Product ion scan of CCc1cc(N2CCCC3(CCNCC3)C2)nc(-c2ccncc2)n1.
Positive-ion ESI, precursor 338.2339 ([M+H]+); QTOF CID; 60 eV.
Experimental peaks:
105.0452/50%[C6H5N2+] 184.0873/24%[C11H10N3+] 185.0949/24%[C11H11N3+] 186.1019/23%[C11H12N3+] 201.1136/60%[C11H13N4+] 213.1130/100%[C12H13N4+] 227.1292/49%[C13H15N4+] 293.1748/19%[C18H21N4+]
